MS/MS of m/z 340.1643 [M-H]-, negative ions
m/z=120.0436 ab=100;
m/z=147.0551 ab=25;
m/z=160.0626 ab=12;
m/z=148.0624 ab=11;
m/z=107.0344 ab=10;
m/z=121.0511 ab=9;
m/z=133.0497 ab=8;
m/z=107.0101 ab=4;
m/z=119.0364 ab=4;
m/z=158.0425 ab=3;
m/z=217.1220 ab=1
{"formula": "C15H19N9O", "smiles": "Cc1nc2cncc(N3CCN(C(=O)Nc4cnn(C)c4)CC3)n2n1", "instrument": "Bruker timsTOF Pro 2", "collision_energy": "60 eV", "ccs": "191.1"}
